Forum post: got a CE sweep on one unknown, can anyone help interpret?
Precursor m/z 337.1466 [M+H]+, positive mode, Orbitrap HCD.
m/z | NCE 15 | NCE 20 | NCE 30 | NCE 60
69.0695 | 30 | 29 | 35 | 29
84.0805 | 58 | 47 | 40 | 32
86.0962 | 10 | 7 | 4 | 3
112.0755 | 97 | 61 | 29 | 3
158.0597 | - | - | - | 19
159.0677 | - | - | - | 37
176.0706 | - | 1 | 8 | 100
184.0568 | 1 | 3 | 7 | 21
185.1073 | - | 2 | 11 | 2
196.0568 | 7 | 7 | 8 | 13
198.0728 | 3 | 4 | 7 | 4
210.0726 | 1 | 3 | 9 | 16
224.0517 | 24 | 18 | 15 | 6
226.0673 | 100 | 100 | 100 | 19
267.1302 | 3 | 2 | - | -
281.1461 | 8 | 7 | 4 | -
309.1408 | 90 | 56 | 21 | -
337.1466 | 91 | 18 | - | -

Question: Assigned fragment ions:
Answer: 112.0755 C6H10NO+, 84.0805 C5H10N+, 69.0695 C5H9+
Question: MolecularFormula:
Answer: C16H18F2N4O2
Question: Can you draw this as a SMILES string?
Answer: Cc1c(C(=O)N2CCCCC2)nnn1-c1ccc(OC(F)F)cc1
Question: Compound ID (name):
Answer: [1-[4-(difluoromethoxy)phenyl]-5-methyltriazol-4-yl]-piperidin-1-ylmethanone
